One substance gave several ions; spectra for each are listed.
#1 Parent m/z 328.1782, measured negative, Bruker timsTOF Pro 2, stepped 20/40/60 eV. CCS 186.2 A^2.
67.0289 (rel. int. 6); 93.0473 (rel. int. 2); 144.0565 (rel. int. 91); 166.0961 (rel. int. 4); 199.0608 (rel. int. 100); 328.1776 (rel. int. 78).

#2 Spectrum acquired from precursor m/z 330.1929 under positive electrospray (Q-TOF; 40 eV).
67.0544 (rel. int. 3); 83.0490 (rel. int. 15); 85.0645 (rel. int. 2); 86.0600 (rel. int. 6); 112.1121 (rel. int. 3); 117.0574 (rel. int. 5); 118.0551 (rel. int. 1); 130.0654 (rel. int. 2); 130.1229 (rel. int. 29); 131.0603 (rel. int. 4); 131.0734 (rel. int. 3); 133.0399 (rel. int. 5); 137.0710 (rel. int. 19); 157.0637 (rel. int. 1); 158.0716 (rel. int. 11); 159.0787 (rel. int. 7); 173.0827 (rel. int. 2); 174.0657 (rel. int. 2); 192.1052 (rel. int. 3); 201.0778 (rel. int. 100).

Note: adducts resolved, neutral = 329.1855 from 328.1782 as [M-H]-, 329.1856 from 330.1929 as [M+H]+.
Empirical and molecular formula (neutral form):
C17H23N5O2
Assign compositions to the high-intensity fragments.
from the [M-H]- precursor, 199.0608 C10H7N4O-; 144.0565 C8H6N3-; 67.0289 C3H3N2-
Annotated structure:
c1c(CNC(=O)N(CC)CC2CCOC2)ccnc1-n1cccn1
